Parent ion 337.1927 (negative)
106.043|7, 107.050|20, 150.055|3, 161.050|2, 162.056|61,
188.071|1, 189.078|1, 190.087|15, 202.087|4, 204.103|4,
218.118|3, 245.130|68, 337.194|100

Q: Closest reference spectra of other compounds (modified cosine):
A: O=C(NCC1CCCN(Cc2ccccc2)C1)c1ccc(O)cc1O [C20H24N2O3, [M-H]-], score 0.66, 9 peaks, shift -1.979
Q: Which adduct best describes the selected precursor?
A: [M-H]-
Q: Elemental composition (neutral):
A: C21H26N2O2
Q: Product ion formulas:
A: 245.130 C14H17N2O2-; 218.118 C13H16NO2-; 204.103 C12H14NO2-; 202.087 C12H12NO2-; 190.087 C11H12NO2-; 162.056 C9H8NO2-; 107.050 C7H7O-; 106.043 C7H6O-
Q: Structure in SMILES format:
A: N1(Cc2ccccc2)CCC(CNC(=O)c2ccc(C)c(O)c2)CC1
Q: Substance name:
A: N-[(1-benzylpiperidin-4-yl)methyl]-3-hydroxy-4-methylbenzamide
Q: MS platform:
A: Bruker timsTOF Pro 2
Q: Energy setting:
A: 40 eV
Q: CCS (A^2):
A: 202.2
